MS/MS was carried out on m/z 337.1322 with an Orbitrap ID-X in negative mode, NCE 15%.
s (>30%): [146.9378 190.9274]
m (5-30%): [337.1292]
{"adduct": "[M+Cl]-", "formula": "C17H22N2O3"}
